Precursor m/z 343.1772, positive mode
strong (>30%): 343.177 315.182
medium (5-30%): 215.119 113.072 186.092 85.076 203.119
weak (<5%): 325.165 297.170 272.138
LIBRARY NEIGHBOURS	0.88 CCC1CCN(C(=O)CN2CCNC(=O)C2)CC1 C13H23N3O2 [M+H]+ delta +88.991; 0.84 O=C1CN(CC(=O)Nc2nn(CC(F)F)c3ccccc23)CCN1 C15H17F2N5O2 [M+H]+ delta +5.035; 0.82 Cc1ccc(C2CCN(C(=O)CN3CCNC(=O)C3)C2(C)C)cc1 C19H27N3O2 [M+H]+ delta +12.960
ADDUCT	[M+H]+
FORMULA	C18H22N4O3
NEUTRAL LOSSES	CO (carbon monoxide) to 315.182
GROUPS	amide, lactam, tertiary amine, benzene ring, piperazine
SMILES	Cc1oc(-c2ccccc2)nc1CCNC(=O)CN1CCNC(=O)C1
INSTRUMENT	Bruker timsTOF Pro 2
COLLISION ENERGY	20 eV
CCS	182.8
